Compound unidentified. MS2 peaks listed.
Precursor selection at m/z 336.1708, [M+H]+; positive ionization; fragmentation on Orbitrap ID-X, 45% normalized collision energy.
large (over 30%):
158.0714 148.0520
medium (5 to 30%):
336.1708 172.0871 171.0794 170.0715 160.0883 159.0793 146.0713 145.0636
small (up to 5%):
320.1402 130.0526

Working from [M+H]+: M = 336.1708 - 1.0073 = 335.1635 Da.
Note: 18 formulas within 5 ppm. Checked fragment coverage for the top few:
C20H21N3O2 +0.4 ppm, 100%
C13H26F4NO2P -0.6 ppm, 91%
C13H21N9S -1.6 ppm, 82%
C17H22FN3O3 -3.0 ppm, 100%
Equal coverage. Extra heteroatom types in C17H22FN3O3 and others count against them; C20H21N3O2 stands (+0.4 ppm, RDBE 12).
Diagnostic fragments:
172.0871 C10H10N3+, loss of C10H12O2
170.0715 C10H8N3+, loss of C10H14O2
160.0883 C11H12O+, loss of C9H10N3O
159.0793 C9H9N3+, loss of C11H13O2
158.0714 C9H8N3+, loss of C11H14O2
148.0520 C9H8O2+, loss of C11H14N3
146.0713 C8H8N3+, loss of C12H14O2
145.0636 C8H7N3+, loss of C12H15O2
130.0526 C8H6N2+, loss of C12H16NO2
Note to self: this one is COc1cccc(C2CCN(c3ncnc4ccccc34)C2)c1OC, C20H21N3O2.
Stereo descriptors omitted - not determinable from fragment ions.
